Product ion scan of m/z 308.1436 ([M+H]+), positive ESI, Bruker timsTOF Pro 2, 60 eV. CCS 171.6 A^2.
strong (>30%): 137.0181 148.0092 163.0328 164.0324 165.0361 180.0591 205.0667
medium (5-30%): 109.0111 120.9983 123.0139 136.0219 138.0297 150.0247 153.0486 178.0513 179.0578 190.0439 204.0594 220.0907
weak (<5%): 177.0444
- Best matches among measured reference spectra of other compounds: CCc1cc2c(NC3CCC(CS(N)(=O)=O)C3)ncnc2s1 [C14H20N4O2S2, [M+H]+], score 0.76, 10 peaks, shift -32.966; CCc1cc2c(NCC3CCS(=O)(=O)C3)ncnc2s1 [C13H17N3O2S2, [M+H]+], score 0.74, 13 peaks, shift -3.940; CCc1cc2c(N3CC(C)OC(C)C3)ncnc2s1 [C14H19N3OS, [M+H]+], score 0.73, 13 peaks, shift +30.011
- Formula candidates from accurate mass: C13H26NO3PS (-2.5 ppm), C15H21N3O2S (+2.9 ppm), C20H18FNO (-3.0 ppm); 31 CHNOPSFCl formulas within 10 ppm
- Neutral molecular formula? C15H21N3O2S
- What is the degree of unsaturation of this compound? 7
- What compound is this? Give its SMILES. CCc1cc2c(NC(C)COC3CCOC3)ncnc2s1
- So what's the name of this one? 6-ethyl-N-[1-(oxolan-3-yloxy)propan-2-yl]thieno[2,3-d]pyrimidin-4-amine
